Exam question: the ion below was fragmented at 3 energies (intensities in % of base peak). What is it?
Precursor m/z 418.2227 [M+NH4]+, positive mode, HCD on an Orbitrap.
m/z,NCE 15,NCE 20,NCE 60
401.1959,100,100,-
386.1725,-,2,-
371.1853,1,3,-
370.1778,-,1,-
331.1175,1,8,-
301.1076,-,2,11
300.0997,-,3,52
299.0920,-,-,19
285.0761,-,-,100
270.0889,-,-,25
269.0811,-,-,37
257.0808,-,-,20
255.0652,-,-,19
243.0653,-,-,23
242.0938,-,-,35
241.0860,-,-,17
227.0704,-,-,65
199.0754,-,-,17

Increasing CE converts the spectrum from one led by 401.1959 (C23H29O6+) to one led by 285.0761 (C16H13O5+).
What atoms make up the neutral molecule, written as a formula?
C23H28O6
Predicted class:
Tannins / Hydrolyzable tannins
Annotated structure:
COc1cc2c(c(OC)c1OC)-c1c(cc3c(c1OC)OCO3)CC(C)C(C)C2
Proper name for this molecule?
Schisandrin B
